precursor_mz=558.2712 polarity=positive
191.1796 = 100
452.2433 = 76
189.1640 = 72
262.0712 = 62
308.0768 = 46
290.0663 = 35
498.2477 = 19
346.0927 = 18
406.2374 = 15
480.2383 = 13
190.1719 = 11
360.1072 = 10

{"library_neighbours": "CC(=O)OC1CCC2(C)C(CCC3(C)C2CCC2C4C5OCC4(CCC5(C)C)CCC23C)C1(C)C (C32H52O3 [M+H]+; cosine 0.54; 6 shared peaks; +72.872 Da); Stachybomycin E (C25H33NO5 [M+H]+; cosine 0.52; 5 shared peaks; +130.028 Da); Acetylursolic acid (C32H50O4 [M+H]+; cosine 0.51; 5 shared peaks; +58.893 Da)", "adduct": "[M+H]+", "formula": "C30H39NO9", "class": "Amino acids, peptides, and analogues", "smiles": "CC(=O)OC1CCC2(C)C(CCC(C)C23Cc2c(O)cc4c(c2O3)CN(C(CCC(=O)O)C(=O)O)C4=O)C1(C)C", "instrument": "Orbitrap ID-X", "collision_energy": "30% (normalized)"}
